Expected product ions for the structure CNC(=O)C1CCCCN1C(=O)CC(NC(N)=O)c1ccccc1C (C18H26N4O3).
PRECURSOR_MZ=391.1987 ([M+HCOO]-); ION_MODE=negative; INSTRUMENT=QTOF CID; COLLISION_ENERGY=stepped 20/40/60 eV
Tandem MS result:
# intense (over 30%)
285.1615
# moderate (5 to 30%)
167.0824, 210.1283, 228.1399, 345.1945
# faint (up to 5%)
139.0874, 141.1026, 145.0656
Ion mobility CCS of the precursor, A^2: 191.2
